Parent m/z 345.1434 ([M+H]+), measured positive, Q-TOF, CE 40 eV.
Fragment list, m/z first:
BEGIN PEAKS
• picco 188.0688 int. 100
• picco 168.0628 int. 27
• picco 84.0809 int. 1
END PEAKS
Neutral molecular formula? C16H19F3N2O3
Predicted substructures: carboxylic acid; amide; pyridine; piperidine; trifluoromethyl
Give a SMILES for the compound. C1CC(C(=O)O)CN(C(=O)C(C)(C)c2cccc(C(F)(F)F)n2)C1
